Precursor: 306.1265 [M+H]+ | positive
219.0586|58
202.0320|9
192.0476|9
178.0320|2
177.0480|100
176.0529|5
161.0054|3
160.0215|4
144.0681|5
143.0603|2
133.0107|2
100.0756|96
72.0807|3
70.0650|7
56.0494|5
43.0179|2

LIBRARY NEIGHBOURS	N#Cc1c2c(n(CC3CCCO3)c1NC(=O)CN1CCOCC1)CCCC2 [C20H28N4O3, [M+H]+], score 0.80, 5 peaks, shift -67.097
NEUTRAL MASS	305.1198
FORMULA	C15H19N3O2S
PRECURSOR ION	C15H20N3O2S+
SMILES	c1(=O)[nH]c(CN2CCOCC2)nc2sc3c(c12)CCCC3
INSTRUMENT	Orbitrap ID-X
COLLISION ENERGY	NCE 60
